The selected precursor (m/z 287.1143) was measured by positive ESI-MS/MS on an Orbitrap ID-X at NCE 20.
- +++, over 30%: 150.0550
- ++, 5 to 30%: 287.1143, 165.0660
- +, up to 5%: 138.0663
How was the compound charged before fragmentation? [M+H]+
Possible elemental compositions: C7H20ClN6O2P (-1.3 ppm), C14H14N4O3 (+1.5 ppm), C8H20Cl2N6O (-1.9 ppm), C12H16F2N4S (+2.3 ppm), C13H19ClN2O3 (-4.9 ppm); 16 CHNOPSFCl formulas within 5 ppm
Provide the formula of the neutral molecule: C14H14N4O3
Which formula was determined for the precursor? C14H15N4O3+
Compound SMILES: c1cnccc1C(=O)NN=Cc1c(CO)cnc(C)c1O
Compound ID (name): Pyridoxal isonicotinoyl hydrazone
